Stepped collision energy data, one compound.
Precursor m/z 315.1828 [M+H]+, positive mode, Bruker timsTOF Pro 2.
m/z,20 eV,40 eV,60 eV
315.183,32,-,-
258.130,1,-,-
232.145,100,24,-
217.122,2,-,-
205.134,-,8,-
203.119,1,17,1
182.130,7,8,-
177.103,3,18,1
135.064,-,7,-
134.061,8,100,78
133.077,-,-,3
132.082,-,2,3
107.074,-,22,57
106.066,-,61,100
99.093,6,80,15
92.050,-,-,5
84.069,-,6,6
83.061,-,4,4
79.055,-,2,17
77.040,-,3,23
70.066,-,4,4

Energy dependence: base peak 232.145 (C13H18N3O+) at low CE -> 106.066 (C7H8N+) at high CE.
Formula	C17H22N4O2
Smiles	Cc1ccc(CC(=O)N2CCN(Cc3cc(C)on3)CC2)cn1
